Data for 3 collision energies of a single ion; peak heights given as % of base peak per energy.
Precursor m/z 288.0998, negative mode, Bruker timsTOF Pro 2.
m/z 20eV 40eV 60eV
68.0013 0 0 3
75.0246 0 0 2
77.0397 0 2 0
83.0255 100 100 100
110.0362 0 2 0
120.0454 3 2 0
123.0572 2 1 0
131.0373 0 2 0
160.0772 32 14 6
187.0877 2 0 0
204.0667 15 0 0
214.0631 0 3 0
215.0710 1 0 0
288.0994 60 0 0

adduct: [M-H]-
fragments: 204.0667 C11H10NO3-; 160.0772 C10H10NO-; 83.0255 C3H3N2O-
formula: C14H15N3O4
smiles: CCC(NC(=O)c1cccc(C(=O)O)c1)c1noc(C)n1
